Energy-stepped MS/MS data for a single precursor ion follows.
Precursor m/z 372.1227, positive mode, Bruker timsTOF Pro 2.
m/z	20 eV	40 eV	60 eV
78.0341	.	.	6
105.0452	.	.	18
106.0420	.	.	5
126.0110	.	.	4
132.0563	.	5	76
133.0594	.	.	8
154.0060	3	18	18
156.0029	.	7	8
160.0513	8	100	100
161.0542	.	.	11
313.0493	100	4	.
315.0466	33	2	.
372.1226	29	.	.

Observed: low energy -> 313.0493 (C15H10ClN4O2+) base peak; high energy -> 160.0513 (C8H6N3O+) base peak.
1. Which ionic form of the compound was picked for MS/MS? [M+H]+
2. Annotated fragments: 313.0493 C15H10ClN4O2+; 160.0513 C8H6N3O+; 154.0060 C7H5ClNO+; 132.0563 C7H6N3+
3. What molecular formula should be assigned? C18H18ClN5O2
4. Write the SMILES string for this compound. CCCNC(=O)c1ccc(NC(=O)c2cnc3n[nH]c(C)c3c2)cc1Cl
